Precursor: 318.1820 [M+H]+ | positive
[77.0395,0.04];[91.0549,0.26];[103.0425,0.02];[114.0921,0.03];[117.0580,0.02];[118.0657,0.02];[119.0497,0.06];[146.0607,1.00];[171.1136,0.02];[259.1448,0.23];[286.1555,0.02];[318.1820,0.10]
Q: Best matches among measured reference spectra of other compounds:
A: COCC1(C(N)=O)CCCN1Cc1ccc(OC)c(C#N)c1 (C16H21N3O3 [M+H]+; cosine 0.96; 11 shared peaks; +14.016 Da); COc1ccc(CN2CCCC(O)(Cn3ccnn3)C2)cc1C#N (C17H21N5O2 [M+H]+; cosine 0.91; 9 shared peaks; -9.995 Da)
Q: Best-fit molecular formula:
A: C17H23N3O3
Q: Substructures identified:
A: amide, methoxy, tertiary amine, nitrile, benzene ring, pyrrolidine
Q: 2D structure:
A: CNC(=O)C1(COC)CCCN1Cc1ccc(OC)c(C#N)c1
Q: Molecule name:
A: 1-[(3-cyano-4-methoxyphenyl)methyl]-2-(methoxymethyl)-N-methylpyrrolidine-2-carboxamide
Q: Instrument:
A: Bruker timsTOF Pro 2
Q: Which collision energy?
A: 20/40/60 eV combined
Q: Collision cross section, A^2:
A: 182.0
